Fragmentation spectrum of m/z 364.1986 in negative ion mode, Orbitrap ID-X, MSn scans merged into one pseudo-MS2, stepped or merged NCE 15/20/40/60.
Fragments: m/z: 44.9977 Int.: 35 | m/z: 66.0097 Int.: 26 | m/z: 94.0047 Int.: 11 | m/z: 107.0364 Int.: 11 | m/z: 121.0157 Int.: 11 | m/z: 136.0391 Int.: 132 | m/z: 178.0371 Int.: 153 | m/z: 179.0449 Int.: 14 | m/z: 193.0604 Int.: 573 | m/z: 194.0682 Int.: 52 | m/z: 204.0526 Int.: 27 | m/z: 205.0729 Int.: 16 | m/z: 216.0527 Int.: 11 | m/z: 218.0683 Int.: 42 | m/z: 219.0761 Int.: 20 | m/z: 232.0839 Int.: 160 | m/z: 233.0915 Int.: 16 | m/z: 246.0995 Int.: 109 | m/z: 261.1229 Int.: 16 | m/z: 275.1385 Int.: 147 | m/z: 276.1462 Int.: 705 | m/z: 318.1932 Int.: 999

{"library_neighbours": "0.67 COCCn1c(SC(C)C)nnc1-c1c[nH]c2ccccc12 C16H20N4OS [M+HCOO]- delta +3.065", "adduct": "[M+HCOO]-", "neutral_mass": "319.2008", "candidate_formulas": "C16H33NOS2 (+0.1 ppm), C16H25N5O2 (-1.3 ppm), C11H25F4N5O (+2.7 ppm), C15H29NO6 (+2.8 ppm), C13H26FN5O3 (-4.9 ppm); 6 CHNOPSFCl formulas within 5 ppm", "formula": "C16H25N5O2", "neutral_losses": "CH2O2 (formic acid from the adduct) to 318.1932", "smiles": "CC(C)n1c(NC2CCCCC2)nc2c1c(=O)n(C)c(=O)n2C"}
